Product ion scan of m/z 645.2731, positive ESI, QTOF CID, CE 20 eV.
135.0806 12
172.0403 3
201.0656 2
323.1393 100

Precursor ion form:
[2M+H]+
Elemental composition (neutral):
C19H18N2O3
Name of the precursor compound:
N-[(4-methoxy-3-methylphenyl)methyl]-1-oxo-1,2-dihydroisoquinoline-4-carboxamide
Structure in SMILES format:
COc1ccc(CNC(=O)c2c[nH]c(=O)c3ccccc23)cc1C
